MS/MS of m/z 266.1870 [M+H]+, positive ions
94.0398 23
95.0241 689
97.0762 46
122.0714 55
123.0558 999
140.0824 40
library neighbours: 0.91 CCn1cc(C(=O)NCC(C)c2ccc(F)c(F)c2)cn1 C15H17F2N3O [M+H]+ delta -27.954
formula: C14H23N3O2
fragments: 140.0824 C6H10N3O+, 123.0558 C6H7N2O+, 122.0714 C6H8N3+, 97.0762 C5H9N2+, 95.0241 C4H3N2O+
smiles: CCn1cc(C(=O)N(C(C)C)C2CCOCC2)cn1
instrument: Bruker timsTOF Pro 2
collision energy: 40 eV
ccs: 162.3
